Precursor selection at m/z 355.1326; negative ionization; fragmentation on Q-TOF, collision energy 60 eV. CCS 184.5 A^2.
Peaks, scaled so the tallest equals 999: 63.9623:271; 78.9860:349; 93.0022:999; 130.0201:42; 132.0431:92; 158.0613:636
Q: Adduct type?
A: [M+HCOO]-
Q: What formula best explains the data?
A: C15H22N2O3S
Q: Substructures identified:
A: urea; benzene ring
Q: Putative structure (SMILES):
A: CS(=O)(=O)CCNC(=O)NC(c1ccccc1)C1CCC1
